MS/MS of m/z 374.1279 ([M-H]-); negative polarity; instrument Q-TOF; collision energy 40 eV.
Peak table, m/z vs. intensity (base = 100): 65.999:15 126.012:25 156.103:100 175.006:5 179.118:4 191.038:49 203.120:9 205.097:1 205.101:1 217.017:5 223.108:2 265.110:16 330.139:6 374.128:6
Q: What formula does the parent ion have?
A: C19H21ClN3O3-
Q: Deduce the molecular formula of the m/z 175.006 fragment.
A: C9H4ClN2-
Q: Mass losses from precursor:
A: CO2 (carbon dioxide) to 330.139
Q: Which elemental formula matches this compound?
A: C19H22ClN3O3
Q: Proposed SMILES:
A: Cc1c(C(=O)N2CCCC(CCC(=O)O)C2)cnn1-c1cccc(Cl)c1
Q: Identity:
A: 3-{1-[1-(3-chlorophenyl)-5-methyl-1H-pyrazole-4-carbonyl]piperidin-3-yl}propanoic acid
